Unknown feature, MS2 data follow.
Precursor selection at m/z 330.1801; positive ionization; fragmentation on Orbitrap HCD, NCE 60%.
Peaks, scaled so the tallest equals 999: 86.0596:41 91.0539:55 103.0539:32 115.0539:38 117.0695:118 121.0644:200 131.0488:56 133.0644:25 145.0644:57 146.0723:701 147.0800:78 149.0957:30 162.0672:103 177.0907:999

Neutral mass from [M+H]+: 330.1801 - 1.0073 = 329.1728 Da.
At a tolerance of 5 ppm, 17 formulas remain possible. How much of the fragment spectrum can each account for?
C12H24N7O2P -0.3 ppm, 100%
C11H20FN9O2 +1.3 ppm, 100%
C18H23N3O3 -3.4 ppm, 100%
Result: C18H23N3O3 (-3.4 ppm, RDBE 9). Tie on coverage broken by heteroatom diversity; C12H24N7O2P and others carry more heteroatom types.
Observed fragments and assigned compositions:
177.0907 C11H13O2+, loss of C7H11N3O
147.0800 C10H11O+, loss of C8H13N3O2
145.0644 C10H9O+, loss of C8H15N3O2
131.0488 C9H7O+, loss of C9H17N3O2
121.0644 C8H9O+, loss of C10H15N3O2; methoxybenzyl
117.0695 C9H9+, loss of C9H15N3O3
91.0539 C7H7+, loss of C11H17N3O3; benzyl/tropylium
Fragments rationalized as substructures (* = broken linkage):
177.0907 *C1CCc2cc(OC)c(OC)cc21
Hit: N-(5,6-dimethoxy-2,3-dihydro-1H-inden-1-yl)-4-(1H-pyrazol-1-yl)butanamide, C18H23N3O3, COc1cc2c(cc1OC)C(NC(=O)CCCn1cccn1)CC2
